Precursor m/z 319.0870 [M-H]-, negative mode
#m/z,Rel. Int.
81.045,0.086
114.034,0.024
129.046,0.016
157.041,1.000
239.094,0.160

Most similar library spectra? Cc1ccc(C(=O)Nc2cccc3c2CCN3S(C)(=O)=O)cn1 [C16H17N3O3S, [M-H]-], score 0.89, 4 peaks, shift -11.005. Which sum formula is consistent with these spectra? C14H16N4O3S. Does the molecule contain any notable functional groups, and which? amide; aniline nitrogen; sulfonamide; benzene ring; pyrazole. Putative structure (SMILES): Cn1nccc1C(=O)Nc1cccc2c1CCN2S(C)(=O)=O. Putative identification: N-(1-methanesulfonyl-2,3-dihydro-1H-indol-4-yl)-1-methyl-1H-pyrazole-5-carboxamide. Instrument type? Bruker timsTOF Pro 2. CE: 60 eV. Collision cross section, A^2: 184.3.
